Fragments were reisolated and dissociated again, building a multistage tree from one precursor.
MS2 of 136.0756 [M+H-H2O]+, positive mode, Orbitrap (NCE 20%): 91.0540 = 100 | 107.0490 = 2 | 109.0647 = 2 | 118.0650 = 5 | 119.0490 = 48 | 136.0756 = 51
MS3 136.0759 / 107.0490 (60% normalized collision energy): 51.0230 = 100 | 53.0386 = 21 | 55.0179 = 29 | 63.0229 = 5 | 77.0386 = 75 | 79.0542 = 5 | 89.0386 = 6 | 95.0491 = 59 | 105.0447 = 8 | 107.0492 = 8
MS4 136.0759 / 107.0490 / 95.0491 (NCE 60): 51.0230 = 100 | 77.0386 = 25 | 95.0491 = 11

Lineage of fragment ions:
C8H10NO+, minus CH3N gives C7H7O+, minus C gives C6H7O+
Determine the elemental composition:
C8H11NO2
Which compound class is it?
Phenols / 1-hydroxy-2-unsubstituted benzenoids
Known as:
Octopamine
Predicted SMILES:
NCC(O)c1ccc(O)cc1
